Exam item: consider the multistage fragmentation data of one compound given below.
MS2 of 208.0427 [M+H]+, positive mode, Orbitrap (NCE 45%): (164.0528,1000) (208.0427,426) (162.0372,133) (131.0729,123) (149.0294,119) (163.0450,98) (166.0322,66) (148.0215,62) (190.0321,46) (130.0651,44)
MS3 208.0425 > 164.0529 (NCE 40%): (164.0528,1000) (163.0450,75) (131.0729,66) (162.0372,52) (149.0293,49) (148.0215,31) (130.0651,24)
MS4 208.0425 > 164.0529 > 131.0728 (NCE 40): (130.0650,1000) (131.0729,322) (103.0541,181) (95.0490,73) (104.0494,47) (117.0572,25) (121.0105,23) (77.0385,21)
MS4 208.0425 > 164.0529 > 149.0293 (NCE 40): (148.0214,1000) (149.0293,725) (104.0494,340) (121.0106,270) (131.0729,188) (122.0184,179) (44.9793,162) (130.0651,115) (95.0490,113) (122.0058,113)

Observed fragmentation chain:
C10H10NO2S+ -(CO2)-> C9H10NS+ -(HS)-> C9H9N+
C10H10NO2S+ -(CO2)-> C9H10NS+ -(CH3)-> C8H7NS+
FORMULA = C10H9NO2S
SMILES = Cc1ccc2c(C)c(C(=O)O)sc2n1
